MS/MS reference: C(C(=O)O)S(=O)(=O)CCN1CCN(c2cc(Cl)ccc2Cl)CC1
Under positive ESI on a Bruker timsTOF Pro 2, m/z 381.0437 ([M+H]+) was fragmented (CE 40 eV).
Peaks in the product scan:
- TALL (> 30 %): 188.0036; 200.0035; 228.0225; 243.0458
- MEDIUM (5–30 %): 70.0660; 84.0814; 153.0343; 166.0298; 171.9725; 194.0530; 195.0692; 257.0613
Ion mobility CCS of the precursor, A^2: 186.3
